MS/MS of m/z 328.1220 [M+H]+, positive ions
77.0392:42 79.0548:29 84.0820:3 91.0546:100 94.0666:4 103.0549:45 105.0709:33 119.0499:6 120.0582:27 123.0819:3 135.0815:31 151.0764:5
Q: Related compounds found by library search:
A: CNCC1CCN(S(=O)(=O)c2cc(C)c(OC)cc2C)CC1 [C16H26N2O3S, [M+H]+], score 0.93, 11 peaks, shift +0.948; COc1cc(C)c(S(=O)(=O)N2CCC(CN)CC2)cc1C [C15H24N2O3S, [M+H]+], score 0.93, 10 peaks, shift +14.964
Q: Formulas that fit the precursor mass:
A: C15H21NO5S (+2.1 ppm), C9H22N5O4PS (+5.2 ppm), C16H22FNOS2 (+6.2 ppm), C13H18ClF4N3 (+6.7 ppm), C21H14FN3 (-7.5 ppm); 49 CHNOPSFCl formulas within 10 ppm
Q: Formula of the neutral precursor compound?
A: C15H21NO5S
Q: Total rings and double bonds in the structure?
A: 6
Q: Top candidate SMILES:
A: COc1cc(C)c(S(=O)(=O)N2CCC(C(=O)O)CC2)cc1C
Q: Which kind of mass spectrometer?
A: Bruker timsTOF Pro 2
Q: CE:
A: 60 eV
Q: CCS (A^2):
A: 173.0
